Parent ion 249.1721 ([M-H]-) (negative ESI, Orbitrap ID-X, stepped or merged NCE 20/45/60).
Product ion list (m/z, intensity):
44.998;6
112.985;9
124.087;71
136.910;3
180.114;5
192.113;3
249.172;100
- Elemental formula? C13H22N4O
- Detected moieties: amide, secondary amine, piperidine, pyrazole
- SMILES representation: C1NCCCC1(C)C(=O)Nc1cc(C(C)C)[nH]n1
